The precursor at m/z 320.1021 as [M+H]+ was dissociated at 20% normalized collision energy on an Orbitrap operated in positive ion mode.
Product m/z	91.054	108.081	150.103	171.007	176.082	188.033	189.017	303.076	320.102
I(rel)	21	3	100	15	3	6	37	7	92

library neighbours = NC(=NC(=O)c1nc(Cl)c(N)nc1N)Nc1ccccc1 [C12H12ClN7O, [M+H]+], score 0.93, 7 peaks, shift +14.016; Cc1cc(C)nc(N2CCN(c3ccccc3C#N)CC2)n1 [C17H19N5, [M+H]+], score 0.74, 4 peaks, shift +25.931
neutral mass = 319.0948
candidate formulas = C13H14ClN7O (0.0 ppm), C11H10FN9O2 (+2.1 ppm), C18H16ClF2N (+2.8 ppm), C12H18ClN3O5 (+4.2 ppm), C11H18N3O6P (+4.7 ppm); 33 CHNOPSFCl formulas within 5 ppm
formula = C13H14ClN7O
diagnostic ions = 91.054 = benzyl/tropylium
class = Organoheterocyclic compounds > Diazines > Pyrazines
smiles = NC(=NCc1ccccc1)NC(=O)c1nc(Cl)c(N)nc1N
name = Benzamil
